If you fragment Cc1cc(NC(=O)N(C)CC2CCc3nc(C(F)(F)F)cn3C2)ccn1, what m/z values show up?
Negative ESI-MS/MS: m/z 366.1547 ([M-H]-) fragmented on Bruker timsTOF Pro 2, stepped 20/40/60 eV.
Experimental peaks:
TALL [> 30 %]: 148.0244, 232.1064 [C10H13F3N3-], 366.1563 [C17H19F3N5O-] | MEDIUM [5–30 %]: 107.0611 [C6H7N2-], 177.0944, 189.0637 [C8H8F3N2-]
CCS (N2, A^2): 199.0
